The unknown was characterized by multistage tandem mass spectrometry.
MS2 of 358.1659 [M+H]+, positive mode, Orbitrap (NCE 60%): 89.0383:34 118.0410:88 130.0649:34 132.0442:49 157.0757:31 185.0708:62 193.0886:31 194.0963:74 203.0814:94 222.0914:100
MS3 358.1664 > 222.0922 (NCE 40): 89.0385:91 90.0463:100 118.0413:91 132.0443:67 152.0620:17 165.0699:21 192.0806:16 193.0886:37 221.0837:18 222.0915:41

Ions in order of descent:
C21H20N5O+ -(C6H8N4)-> C15H12NO+
Candidate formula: C21H19N5O. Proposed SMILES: O=C(Nc1ccc(Cn2ccnc2)cc1)c1cccc(Cn2ccnc2)c1.
